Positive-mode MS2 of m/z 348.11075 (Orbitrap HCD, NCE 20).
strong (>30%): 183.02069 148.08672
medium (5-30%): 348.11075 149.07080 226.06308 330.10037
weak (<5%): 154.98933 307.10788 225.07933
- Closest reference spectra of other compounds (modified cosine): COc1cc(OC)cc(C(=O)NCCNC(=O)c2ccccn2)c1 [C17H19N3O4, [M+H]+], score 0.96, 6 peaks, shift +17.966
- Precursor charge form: [M+H]+
- Formulas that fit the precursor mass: C17H18ClN3O3 (-0.6 ppm), C11H19F2NO9 (+2.0 ppm), C15H22FNO3S2 (+2.8 ppm), C14H19ClFN3O4 (-3.9 ppm); 34 CHNOPSFCl formulas within 5 ppm
- Empirical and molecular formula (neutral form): C17H18ClN3O3
- Elemental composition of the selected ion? C17H19ClN3O3+
- Which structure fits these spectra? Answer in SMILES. c1(OCC)ccc(C(=O)NCCNC(=O)c2ccccn2)cc1Cl
